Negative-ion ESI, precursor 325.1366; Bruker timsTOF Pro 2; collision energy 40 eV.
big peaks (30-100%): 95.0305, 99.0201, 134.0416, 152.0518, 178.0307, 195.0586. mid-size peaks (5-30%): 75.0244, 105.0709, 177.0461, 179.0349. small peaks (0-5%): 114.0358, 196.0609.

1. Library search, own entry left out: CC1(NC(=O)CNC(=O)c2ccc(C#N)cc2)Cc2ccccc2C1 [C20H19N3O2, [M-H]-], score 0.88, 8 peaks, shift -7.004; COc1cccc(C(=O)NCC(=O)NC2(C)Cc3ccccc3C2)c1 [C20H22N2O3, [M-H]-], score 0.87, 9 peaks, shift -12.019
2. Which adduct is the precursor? [M-H]-
3. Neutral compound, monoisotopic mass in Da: 326.1431
4. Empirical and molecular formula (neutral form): C19H19FN2O2
5. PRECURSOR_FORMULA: C19H18FN2O2-
6. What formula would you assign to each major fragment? 195.0586 C9H8FN2O2-; 99.0201 C3H3N2O2-; 95.0305 C6H4F-
7. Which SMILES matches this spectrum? c1(F)cccc(C(=O)NCC(=O)NC2(C)Cc3ccccc3C2)c1
